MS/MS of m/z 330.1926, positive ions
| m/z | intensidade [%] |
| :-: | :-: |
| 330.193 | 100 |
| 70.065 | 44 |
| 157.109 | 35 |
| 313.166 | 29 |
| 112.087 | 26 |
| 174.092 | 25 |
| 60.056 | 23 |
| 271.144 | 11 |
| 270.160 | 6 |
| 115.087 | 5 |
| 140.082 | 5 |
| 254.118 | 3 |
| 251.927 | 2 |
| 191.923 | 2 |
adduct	[M+H]+
candidate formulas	C9H25ClFN9O (-0.4 ppm), C17H23N5O2 (+0.5 ppm), C17H31NOS2 (+1.9 ppm), C12H24ClN9 (+3.1 ppm), C16H27NO6 (+4.5 ppm); 13 CHNOPSFCl formulas within 5 ppm
formula	C17H23N5O2
name	H-Arg-4MbetaNA
smiles	COc1cc(NC(=O)C(N)CCCN=C(N)N)cc2ccccc12
instrument	Orbitrap ID-X
collision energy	NCE 20
